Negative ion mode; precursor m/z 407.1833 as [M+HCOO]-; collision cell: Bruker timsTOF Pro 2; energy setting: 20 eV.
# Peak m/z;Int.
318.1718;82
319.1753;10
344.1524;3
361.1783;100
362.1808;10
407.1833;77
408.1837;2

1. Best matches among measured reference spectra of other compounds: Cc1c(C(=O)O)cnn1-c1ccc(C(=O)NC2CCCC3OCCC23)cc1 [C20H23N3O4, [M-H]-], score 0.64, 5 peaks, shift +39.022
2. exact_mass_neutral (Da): 362.1855
3. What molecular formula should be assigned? C20H22N6O
4. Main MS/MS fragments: 361.1783 C20H21N6O-, 344.1524 C20H18N5O-, 318.1718 C19H20N5-
5. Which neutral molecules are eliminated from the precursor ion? CH2O2 (formic acid from the adduct) to 361.1783
6. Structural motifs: nitrile; urea; benzene ring; pyridine; piperidine; imidazole
7. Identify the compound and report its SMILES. CCc1cc(N2CCC(NC(N)=O)CC2)n2c(nc3ccccc32)c1C#N
